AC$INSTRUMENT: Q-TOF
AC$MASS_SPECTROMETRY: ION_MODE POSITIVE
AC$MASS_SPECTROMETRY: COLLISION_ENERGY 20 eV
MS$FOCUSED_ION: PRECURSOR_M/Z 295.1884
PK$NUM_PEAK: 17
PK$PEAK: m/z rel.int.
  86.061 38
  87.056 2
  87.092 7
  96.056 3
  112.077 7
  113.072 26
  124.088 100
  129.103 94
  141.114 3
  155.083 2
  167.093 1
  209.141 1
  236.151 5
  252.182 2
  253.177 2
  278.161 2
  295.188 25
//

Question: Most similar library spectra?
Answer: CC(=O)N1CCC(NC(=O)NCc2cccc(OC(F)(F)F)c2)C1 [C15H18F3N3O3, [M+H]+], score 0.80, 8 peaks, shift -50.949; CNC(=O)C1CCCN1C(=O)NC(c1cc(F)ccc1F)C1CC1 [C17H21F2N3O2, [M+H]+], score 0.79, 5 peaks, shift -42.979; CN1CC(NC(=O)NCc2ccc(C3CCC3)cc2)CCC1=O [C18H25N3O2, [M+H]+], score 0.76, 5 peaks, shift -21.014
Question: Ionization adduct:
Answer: [M+H]+
Question: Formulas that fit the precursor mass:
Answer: C13H22N6O2 (+2.4 ppm), C18H24F2O (+5.4 ppm), C10H26N6O2S (-9.1 ppm); 17 CHNOPSFCl formulas within 10 ppm
Question: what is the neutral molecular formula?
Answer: C13H22N6O2
Question: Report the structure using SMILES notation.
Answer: CCn1nc(C)c(CNC(=O)N2CCNC(=O)CC2C)n1
Question: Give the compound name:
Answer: N-[(2-ethyl-5-methyl-2H-1,2,3-triazol-4-yl)methyl]-7-methyl-5-oxo-1,4-diazepane-1-carboxamide
